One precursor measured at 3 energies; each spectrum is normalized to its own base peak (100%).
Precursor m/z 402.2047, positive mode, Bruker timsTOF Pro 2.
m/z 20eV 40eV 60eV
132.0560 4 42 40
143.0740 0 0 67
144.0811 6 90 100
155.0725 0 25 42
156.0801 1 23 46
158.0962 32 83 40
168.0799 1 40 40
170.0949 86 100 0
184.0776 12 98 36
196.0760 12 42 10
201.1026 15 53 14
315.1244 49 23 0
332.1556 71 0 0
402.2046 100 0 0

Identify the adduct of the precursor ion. [M+H]+. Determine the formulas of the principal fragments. 132.0560 C7H6N3+. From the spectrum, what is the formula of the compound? C22H23N7O. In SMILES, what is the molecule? Cc1c(C(=O)NC(C)C)nnn1-c1cccc2c1CCN(c1ccc(C#N)cn1)C2.
